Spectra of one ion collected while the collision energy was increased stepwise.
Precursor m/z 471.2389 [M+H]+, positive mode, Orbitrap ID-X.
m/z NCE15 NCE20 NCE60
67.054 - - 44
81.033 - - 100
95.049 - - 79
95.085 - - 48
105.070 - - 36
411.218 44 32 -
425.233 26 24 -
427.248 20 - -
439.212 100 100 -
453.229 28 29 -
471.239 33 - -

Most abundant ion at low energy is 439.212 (C26H31O6+); at high energy it is 81.033 (C5H5O+).
fragments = 453.229 C27H33O6+; 439.212 C26H31O6+; 427.248 C26H35O5+; 425.233 C26H33O5+; 411.218 C25H31O5+; 105.070 C8H9+; 95.085 C7H11+; 95.049 C6H7O+
formula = C27H34O7
np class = Terpenoids > Triterpenoids
name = Methyl angolensate
smiles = C=C1C2CCC3(C)C(c4ccoc4)OC(=O)CC13OC1CC(=O)C(C)(C)C(CC(=O)OC)C12C
reported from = Swietenia mahagoni, Khaya senegalensis, Entandrophragma angolense, Xylocarpus granatum, among others
